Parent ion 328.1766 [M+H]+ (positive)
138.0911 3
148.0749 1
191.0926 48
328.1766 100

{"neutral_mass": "327.1695", "formula": "C17H21N5O2", "groups": "methoxy, urea, benzene ring, pyrrolidine, pyrimidine", "smiles": "COc1ccc(C)cc1NC(=O)Nc1cnc(N2CCCC2)nc1", "instrument": "Orbitrap ID-X", "collision_energy": "NCE 20"}
